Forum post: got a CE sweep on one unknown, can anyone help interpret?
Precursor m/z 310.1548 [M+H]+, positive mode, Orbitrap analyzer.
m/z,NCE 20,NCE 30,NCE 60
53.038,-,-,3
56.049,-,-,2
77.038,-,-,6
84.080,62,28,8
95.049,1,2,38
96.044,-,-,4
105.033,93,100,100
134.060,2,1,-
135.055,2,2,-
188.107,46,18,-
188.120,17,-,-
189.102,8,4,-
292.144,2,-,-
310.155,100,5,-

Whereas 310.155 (C18H20N3O2+) is the most intense fragment under gentle conditions, 105.033 (C7H5O+) prevails under harsh ones.
Identify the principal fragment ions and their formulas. 188.107 C12H14NO+; 105.033 C7H5O+; 95.049 C6H7O+; 84.080 C5H10N+. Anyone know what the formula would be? C18H19N3O2. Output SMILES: C1CCC(NC(=O)c2ccccn2)CN1C(=O)c1ccccc1.
